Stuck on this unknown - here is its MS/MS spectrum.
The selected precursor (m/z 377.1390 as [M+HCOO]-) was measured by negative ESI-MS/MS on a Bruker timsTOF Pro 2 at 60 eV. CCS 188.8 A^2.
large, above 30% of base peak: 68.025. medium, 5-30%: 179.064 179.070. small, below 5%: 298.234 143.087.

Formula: C17H21ClN4O
Name: N-{[1-(3-chlorophenyl)cyclopentyl]methyl}-3-(1H-1,2,4-triazol-1-yl)propanamide
Smiles: O=C(CCn1cncn1)NCC1(c2cccc(Cl)c2)CCCC1
